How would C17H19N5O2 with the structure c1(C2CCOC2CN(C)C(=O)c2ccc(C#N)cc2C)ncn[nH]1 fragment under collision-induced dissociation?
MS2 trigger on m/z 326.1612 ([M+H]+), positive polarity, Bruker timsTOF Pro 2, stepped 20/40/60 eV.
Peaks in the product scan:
89.039 16 C7H5+, 93.045 3 C5H5N2+, 108.081 2 C7H10N+, 110.072 3 C5H8N3+, 116.050 52 C8H6N+, 121.040 11 C6H5N2O+, 122.072 17 C6H8N3+, 124.088 7 C6H10N3+, 144.045 75 C9H6NO+, 152.083 30 C7H10N3O+, 179.118 3, 181.109 2 C8H13N4O+, 208.145 6, 295.119 4 C16H15N4O2+, 326.162 100 C17H20N5O2+
